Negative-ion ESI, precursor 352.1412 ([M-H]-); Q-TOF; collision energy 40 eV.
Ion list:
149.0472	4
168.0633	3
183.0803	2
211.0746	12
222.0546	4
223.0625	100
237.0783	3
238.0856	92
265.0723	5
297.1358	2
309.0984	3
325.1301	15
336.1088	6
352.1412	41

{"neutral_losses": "CHN (hydrogen cyanide) to 325.1301; C4H9NO (morpholine) to 265.0723", "formula": "C18H19N5O3", "smiles": "c1(C)noc2ncnc(Nc3ccc(CC(=O)N4CCOCC4)cc3)c12"}
